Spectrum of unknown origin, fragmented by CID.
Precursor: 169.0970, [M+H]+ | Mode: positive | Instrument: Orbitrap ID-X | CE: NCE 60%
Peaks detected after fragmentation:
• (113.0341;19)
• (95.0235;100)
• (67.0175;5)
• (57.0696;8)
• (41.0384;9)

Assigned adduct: [M+H]+. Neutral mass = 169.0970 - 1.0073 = 168.0897 Da.
C8H12N2O2 (-0.9 ppm, RDBE 4) is the single formula within the 5 ppm limit.
Breaking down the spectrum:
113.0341 C4H5N2O2+, loss of butene (C4H8)
95.0235 C4H3N2O+, loss of C4H10O
57.0696 C4H9+, loss of C4H4N2O2; butyl cation
41.0384 C3H5+, loss of C5H8N2O2
Product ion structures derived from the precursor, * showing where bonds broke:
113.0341 *n1nccc1C(=O)O
95.0235 *C(=O)c1ccnn1*
57.0696 *CC(C)C
The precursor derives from 1-ISOBUTYL-1H-PYRAZOLE-5-CARBOXYLIC ACID (C8H12N2O2), SMILES CC(C)Cn1nccc1C(=O)O.
